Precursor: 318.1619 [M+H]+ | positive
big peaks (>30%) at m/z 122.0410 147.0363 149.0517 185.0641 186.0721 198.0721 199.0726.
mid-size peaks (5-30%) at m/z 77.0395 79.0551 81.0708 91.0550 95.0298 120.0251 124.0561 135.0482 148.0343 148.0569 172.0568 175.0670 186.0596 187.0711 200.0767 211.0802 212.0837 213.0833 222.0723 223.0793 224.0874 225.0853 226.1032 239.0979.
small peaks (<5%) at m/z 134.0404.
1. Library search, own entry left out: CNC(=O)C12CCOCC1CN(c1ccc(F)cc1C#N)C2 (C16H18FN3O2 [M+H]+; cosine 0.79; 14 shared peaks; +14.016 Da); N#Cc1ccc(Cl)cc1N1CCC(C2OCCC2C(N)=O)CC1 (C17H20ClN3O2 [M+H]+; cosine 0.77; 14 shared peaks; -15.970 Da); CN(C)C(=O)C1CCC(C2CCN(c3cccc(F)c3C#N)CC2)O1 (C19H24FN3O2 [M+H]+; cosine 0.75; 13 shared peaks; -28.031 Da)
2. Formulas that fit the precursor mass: C9H22ClF2N7O (+1.2 ppm), C17H20FN3O2 (+2.1 ppm), C9H24FN5O4S (+4.2 ppm), C13H26ClF2NO3 (-7.3 ppm), C10H25F2N5S2 (+8.4 ppm); 29 CHNOPSFCl formulas within 10 ppm
3. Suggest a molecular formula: C17H20FN3O2
4. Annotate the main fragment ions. 149.0517 C8H6FN2+, 147.0363 C8H4FN2+, 122.0410 C7H5FN+
5. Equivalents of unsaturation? 9
6. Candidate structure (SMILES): N#Cc1cc(F)ccc1N1CCC(C2OCCC2C(N)=O)CC1
7. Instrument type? Bruker timsTOF Pro 2
8. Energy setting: 60 eV
9. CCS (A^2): 169.2
